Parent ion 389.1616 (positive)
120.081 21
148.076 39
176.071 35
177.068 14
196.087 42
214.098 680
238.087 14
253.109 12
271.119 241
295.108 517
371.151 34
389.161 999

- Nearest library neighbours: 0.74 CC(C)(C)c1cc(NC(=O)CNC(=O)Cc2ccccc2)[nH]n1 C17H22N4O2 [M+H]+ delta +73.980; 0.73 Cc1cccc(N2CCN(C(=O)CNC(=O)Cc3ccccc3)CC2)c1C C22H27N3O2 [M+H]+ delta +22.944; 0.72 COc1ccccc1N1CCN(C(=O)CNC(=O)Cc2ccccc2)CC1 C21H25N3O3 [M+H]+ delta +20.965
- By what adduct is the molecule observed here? [M+H]+
- neutral_monoisotopic_mass: 388.1535
- What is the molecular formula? C22H20N4O3
- Exercise: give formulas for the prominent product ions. 371.151 C22H19N4O2+; 295.108 C17H15N2O3+; 271.119 C14H15N4O2+; 214.098 C12H12N3O+; 196.087 C12H10N3+; 176.071 C10H10NO2+; 148.076 C9H10NO+
- Molecular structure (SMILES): O=C(Cc1ccccc1)NCC(=O)Nc1cccc(C(=O)Nc2ccccn2)c1
- Instrument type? Bruker timsTOF Pro 2
- Collision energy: 20 eV
- CCS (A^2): 190.0
